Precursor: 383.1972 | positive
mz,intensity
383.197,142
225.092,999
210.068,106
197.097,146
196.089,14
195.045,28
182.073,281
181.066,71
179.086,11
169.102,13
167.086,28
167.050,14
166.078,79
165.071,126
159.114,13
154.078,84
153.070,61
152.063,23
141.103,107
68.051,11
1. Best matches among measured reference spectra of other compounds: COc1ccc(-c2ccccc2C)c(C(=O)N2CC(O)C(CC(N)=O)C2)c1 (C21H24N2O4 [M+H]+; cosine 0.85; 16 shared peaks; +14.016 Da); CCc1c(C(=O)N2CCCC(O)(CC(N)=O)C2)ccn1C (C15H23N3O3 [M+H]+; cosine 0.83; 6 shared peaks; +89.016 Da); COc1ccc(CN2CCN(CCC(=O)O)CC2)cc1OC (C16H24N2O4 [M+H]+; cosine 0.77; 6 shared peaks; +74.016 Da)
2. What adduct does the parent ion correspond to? [M+H]+
3. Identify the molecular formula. C22H26N2O4
4. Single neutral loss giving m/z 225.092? C7H14N2O2
5. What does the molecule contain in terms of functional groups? amide; alcohol; methoxy; benzene ring; pyrrolidine
6. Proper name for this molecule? rac-2-[(3R,4S)-4-hydroxy-1-{4-methoxy-2'-methyl-[1,1'-biphenyl]-2-carbonyl}pyrrolidin-3-yl]-N-methylacetamide
7. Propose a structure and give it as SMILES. CNC(=O)CC1CN(C(=O)c2cc(OC)ccc2-c2ccccc2C)CC1O
8. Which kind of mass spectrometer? Bruker timsTOF Pro 2
9. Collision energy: 20/40/60 eV combined
10. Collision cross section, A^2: 188.8
